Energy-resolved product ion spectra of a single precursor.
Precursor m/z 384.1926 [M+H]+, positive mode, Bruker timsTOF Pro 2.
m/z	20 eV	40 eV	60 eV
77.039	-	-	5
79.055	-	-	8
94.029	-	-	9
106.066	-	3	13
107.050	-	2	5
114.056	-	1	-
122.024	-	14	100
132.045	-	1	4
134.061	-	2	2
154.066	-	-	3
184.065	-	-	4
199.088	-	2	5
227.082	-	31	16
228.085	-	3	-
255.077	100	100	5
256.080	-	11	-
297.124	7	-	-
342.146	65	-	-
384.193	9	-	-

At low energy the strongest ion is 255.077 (C14H11N2O3+), but at high energy 122.024 (C6H4NO2+) outgrows it.
Q: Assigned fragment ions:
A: 342.146 C18H20N3O4+, 255.077 C14H11N2O3+, 227.082 C13H11N2O2+, 122.024 C6H4NO2+, 106.066 C7H8N+
Q: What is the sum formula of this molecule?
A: C21H25N3O4
Q: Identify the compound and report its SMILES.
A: Cc1ccc(NC(=O)c2ccc(OC(C)C)nc2)cc1C(=O)N1CCOCC1
